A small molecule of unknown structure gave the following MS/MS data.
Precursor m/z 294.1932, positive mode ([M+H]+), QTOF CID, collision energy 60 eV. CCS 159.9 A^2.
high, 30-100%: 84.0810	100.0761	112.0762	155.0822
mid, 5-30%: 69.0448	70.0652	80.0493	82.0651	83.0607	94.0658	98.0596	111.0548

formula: C14H23N5O2
name: 1-[3-methyl-4-(morpholin-4-yl)pyrrolidin-1-yl]-3-(1H-1,2,3-triazol-1-yl)propan-1-one
smiles: N1(C(=O)CCn2ccnn2)CC(C)C(N2CCOCC2)C1
